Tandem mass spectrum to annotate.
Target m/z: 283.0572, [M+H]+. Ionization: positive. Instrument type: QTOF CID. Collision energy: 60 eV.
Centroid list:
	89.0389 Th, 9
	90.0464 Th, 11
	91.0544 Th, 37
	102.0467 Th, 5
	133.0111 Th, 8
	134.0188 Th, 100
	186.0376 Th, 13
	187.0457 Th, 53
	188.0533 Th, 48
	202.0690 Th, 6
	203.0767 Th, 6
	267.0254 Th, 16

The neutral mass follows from [M+H]+ as 283.0572 - 1.0073 = 282.0499 Da.
Considering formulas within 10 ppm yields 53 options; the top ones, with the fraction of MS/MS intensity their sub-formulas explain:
C10H8F2N6S 0.0 ppm, 91%
C12H14N2O2S2 +0.9 ppm, 95%
C7H9F3N6OS -4.0 ppm, 91%
C9H13ClF2N4S -6.5 ppm, 92%
Result: C12H14N2O2S2 (+0.9 ppm, RDBE 7). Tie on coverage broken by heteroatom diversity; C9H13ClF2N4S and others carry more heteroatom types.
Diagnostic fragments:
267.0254 C11H11N2O2S2+, loss of CH4
203.0767 C12H13NS+, loss of H2NO2S
202.0690 C12H12NS+, loss of H3NO2S
188.0533 C11H10NS+, loss of CH5NO2S
187.0457 C11H9NS+, loss of CH6NO2S
186.0376 C11H8NS+, loss of CH7NO2S
The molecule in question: 4-[2-(propan-2-yl)-1,3-thiazol-4-yl]benzene-1-sulfonamide (C12H14N2O2S2), SMILES c1cc(S(N)(=O)=O)ccc1-c1csc(C(C)C)n1.
